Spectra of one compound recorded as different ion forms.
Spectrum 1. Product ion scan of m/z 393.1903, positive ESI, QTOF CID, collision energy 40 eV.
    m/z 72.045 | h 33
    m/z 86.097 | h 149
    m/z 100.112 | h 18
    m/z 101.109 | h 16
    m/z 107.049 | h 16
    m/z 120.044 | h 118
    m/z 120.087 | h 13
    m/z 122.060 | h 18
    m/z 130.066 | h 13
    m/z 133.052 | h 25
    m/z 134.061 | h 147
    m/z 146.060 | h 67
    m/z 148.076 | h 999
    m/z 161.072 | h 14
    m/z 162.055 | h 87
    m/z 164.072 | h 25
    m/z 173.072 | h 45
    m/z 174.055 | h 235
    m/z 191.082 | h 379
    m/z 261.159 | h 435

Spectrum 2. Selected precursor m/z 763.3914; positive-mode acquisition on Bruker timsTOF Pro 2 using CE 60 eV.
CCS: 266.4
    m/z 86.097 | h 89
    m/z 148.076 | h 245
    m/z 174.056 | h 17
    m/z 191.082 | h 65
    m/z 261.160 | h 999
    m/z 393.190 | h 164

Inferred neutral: 370.2011 from 393.1903 as [M+Na]+, 370.2011 from 763.3914 as [2M+Na]+
Which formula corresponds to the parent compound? C20H26N4O3
Top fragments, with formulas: from the [M+Na]+ precursor, 261.159 C15H21N2O2+, 191.082 C10H11N2O2+, 174.055 C10H8NO2+, 148.076 C9H10NO+, 86.097 C5H12N+
Which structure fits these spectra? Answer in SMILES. CCC(CC)NC(=O)C1CN(Cc2noc(C3CC3)n2)c2ccccc2O1
What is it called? 4-[(5-cyclopropyl-1,2,4-oxadiazol-3-yl)methyl]-N-(pentan-3-yl)-3,4-dihydro-2H-1,4-benzoxazine-2-carboxamide
